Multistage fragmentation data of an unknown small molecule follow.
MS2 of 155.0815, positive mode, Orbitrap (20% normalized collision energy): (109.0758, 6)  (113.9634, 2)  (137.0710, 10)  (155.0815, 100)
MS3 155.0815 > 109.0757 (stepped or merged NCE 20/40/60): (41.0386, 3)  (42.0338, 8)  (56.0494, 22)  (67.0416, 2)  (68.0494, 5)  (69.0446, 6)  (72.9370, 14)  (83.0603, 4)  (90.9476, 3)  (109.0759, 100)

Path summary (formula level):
C7H11N2O2+ -(CH2O2)-> C6H9N2+
Adduct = [M+H]+
Formula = C7H10N2O2
Name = 5-isopropyl-1H-pyrazole-3-carboxylic acid
Smiles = [nH]1nc(C(=O)O)cc1C(C)C
